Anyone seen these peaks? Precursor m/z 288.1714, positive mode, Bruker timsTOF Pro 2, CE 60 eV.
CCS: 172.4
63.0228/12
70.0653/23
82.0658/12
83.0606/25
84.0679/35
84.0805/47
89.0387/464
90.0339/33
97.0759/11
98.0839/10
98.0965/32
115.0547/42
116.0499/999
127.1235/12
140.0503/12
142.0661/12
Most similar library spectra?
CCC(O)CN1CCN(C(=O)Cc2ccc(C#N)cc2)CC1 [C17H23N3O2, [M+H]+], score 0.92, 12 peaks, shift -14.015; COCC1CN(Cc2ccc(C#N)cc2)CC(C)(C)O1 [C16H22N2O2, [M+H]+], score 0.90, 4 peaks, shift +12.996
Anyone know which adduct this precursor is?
[M+H]+
Mass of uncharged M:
287.1634
Give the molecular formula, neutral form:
C16H21N3O2
Looking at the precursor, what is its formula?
C16H22N3O2+
What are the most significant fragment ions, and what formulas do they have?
116.0499 C8H6N+; 98.0965 C6H12N+; 89.0387 C7H5+; 84.0805 C5H10N+; 84.0679 C4H8N2+
What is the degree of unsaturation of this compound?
8
Give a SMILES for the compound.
C1CN(CC(C)O)CCN1C(=O)Cc1ccc(C#N)cc1
Identify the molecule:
4-{2-[4-(2-hydroxypropyl)piperazin-1-yl]-2-oxoethyl}benzonitrile
